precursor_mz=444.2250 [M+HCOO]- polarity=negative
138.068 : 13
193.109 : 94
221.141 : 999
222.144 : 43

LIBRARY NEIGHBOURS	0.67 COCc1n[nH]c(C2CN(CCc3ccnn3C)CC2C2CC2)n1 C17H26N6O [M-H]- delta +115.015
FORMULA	C21H29N5O3
FRAGMENTS	221.141 C11H17N4O-; 193.109 C9H13N4O-
SMILES	CCOc1cc(NC2CCN(C(=O)NCc3cc(C)cc(OC)c3)CC2)ncn1
INSTRUMENT	Bruker timsTOF Pro 2
COLLISION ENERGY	40 eV
CCS	215.7
